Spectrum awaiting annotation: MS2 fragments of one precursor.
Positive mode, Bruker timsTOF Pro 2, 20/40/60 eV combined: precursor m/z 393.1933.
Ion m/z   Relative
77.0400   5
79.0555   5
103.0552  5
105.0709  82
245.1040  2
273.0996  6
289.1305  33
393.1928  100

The [M+H]+ assignment implies a neutral mass of 393.1933 - 1.0073 = 392.1860 Da.
formula_candidates=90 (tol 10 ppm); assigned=C22H24N4O3; error=+3.0 ppm; rdbe=13
Product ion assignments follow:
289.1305 C14H17N4O3+, loss of C8H8
273.0996 C13H13N4O3+, loss of C9H12
105.0709 C8H9+, loss of C14H16N4O3
79.0555 C6H7+, loss of C16H18N4O3
77.0400 C6H5+, loss of C16H20N4O3; phenyl
Substructure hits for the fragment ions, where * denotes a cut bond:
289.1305 *n1c(=O)n2nc(CCC)nc2c2cc(OC)c(OC)cc21
105.0709 *Cc1ccc(C)cc1
79.0555 *c1ccc(*)cc1
77.0400 *c1ccc(*)cc1
So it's CCCc1nc2c3cc(OC)c(OC)cc3n(Cc3ccc(C)cc3)c(=O)n2n1, which fits C22H24N4O3.
